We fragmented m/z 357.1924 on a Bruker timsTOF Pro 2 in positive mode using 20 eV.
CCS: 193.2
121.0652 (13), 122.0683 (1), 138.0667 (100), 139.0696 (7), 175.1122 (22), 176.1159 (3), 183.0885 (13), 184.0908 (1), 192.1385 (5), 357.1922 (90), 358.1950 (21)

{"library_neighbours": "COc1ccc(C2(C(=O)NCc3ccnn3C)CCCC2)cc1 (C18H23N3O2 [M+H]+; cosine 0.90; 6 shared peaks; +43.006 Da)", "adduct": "[M+H]+", "formula": "C19H24N4O3", "fragments": "192.1385 C12H18NO+, 183.0885 C7H11N4O2+, 175.1122 C12H15O+, 138.0667 C6H8N3O+, 121.0652 C8H9O+", "smiles": "COc1cccc(CC(NC(=O)C(=O)Nc2cc(C)nn2C)C2CC2)c1"}
